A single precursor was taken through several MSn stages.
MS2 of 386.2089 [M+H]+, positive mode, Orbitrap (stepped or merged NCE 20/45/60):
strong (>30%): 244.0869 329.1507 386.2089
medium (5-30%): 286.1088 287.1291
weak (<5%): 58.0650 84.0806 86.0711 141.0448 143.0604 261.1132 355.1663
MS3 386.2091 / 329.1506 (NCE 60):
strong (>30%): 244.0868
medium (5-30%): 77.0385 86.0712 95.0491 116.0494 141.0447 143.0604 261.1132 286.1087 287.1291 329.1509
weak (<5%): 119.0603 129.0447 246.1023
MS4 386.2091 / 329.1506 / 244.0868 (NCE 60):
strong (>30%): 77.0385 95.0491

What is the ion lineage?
C22H24N7+, minus C3H7N gives C19H17N6+
formula: C22H23N7
smiles: CN1CCN(c2nc(Nc3ccccc3)c3cnn(-c4ccccc4)c3n2)CC1
